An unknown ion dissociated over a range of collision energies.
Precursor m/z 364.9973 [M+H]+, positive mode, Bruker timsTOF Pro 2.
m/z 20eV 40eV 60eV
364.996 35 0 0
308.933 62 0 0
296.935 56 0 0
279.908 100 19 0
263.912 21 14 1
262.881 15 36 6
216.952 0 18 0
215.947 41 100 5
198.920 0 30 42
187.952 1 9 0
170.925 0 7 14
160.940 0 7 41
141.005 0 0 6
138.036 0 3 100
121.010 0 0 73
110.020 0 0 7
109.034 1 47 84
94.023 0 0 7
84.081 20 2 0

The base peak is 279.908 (C7H4BrFNO3S+) when the collision energy is low and 138.036 (C7H5FNO+) when it is high.
{"fragments": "296.935 C7H7BrFN2O3S+; 279.908 C7H4BrFNO3S+; 263.912 C7H4BrFNO2S+; 262.881 C7HBrFO3S+; 170.925 C6HBrF+; 138.036 C7H5FNO+; 84.081 C5H10N+", "formula": "C12H14BrFN2O3S", "smiles": "CCC1CC1NS(=O)(=O)c1cc(C(N)=O)c(F)cc1Br", "name": "4-bromo-5-{[(1R,2R)-2-ethylcyclopropyl]sulfamoyl}-2-fluorobenzamide"}
